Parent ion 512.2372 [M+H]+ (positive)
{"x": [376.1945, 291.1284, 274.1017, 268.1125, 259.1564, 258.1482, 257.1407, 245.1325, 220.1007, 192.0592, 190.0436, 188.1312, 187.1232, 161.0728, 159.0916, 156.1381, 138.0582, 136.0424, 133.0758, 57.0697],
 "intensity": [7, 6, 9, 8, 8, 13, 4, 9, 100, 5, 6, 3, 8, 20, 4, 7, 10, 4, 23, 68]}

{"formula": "C23H37N5O4S2", "name": "Litronesib", "smiles": "S1C(NC(=O)C(C)(C)C)=NN(C(=O)C(C)(C)C)C1(CNS(=O)(=O)CCNCC)c1ccccc1", "instrument": "Orbitrap ID-X", "collision_energy": "30% (normalized)"}
